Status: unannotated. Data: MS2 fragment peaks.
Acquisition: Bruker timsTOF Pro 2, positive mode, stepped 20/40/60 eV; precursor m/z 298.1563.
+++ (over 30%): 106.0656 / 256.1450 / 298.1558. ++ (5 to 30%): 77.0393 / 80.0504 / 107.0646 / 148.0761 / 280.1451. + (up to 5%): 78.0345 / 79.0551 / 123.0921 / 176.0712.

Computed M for [M+H]+: 298.1563 - 1.0073 = 297.1490
Accurate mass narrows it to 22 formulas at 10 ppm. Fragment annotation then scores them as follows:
C15H24NO3P -1.2 ppm, 61%
C17H19N3O2 +4.4 ppm, 80%
C10H16FN9O +9.6 ppm, 74%
C17H19N3O2 was retained as the molecular formula: +4.4 ppm, RDBE 10, best fragment agreement.
Top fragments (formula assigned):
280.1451 C17H18N3O+, loss of water (H2O)
256.1450 C15H18N3O+, loss of ketene (C2H2O)
106.0656 C7H8N+, loss of C10H12N2O2
80.0504 C5H6N+, loss of C12H14N2O2
77.0393 C6H5+, loss of C11H15N3O2; phenyl
Annotation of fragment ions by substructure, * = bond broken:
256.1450 *Nc1ccc(CC(=O)NC(C)c2ccncc2)cc1
106.0656 *C(C)c1ccncc1
80.0504 *c1ccncc1
77.0393 *c1ccc(*)cc1
The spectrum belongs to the C17H19N3O2 compound CC(=O)Nc1ccc(CC(=O)NC(C)c2ccncc2)cc1.
